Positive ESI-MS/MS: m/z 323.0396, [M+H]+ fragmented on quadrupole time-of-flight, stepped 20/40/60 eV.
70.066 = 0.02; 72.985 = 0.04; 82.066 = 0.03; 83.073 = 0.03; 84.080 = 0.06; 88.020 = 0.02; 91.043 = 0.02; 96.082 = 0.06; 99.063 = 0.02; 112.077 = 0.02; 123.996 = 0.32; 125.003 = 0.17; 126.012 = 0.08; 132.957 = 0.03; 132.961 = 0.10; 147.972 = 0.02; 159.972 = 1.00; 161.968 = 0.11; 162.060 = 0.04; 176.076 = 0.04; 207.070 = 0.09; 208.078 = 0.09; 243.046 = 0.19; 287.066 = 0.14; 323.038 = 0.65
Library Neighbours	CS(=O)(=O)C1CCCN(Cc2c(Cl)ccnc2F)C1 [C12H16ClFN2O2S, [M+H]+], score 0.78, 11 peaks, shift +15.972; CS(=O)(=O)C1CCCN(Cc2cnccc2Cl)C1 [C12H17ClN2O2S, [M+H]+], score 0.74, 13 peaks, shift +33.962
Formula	C12H16Cl2N2O2S
Smiles	CS(=O)(=O)C1CCCN(Cc2cncc(Cl)c2Cl)C1
Name	3,4-dichloro-5-[(3-methanesulfonylpiperidin-1-yl)methyl]pyridine
